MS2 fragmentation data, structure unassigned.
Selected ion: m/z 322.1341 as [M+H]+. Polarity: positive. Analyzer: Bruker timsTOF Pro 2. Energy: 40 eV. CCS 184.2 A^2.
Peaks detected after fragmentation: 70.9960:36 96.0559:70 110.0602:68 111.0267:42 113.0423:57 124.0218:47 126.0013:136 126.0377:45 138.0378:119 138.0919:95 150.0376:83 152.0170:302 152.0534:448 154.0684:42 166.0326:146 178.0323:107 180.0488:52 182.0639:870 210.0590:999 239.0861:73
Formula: C14H19N5O2S
Smiles: Cc1nc(C2CCCOC2)sc1C(=O)NCc1nncn1C
